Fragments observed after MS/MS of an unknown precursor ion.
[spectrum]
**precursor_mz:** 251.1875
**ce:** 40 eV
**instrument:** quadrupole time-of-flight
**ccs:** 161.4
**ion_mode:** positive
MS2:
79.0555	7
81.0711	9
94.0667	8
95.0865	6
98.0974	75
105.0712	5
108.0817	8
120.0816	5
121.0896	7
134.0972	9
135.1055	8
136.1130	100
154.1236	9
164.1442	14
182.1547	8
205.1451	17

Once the [M+H]+ adduct is accounted for, M = 251.1875 - 1.0073 = 250.1802 Da.
Tolerance 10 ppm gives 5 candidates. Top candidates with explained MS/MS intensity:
C10H23FN4O2 -1.1 ppm, 42%
C11H27N2O2P -3.2 ppm, 31%
C13H22N4O +3.4 ppm, 100%
C12H27ClN2O -3.9 ppm, 0%
C12H26O5 +8.8 ppm, 6%
On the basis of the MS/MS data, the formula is C13H22N4O (+3.4 ppm; 5 rings and double bonds).
Fragment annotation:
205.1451 C11H17N4+, loss of C2H6O
164.1442 C11H18N+, loss of C2H5N3O
136.1130 C9H14N+, loss of C4H9N3O
134.0972 C9H12N+, loss of C4H11N3O
98.0974 C6H12N+, loss of C7H11N3O
Give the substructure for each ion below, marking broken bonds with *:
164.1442 *CC1CCN(CC2(*)CCC2)CC1
Output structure OC1(CN2CCC(Cn3cncn3)CC2)CCC1, formula C13H22N4O.
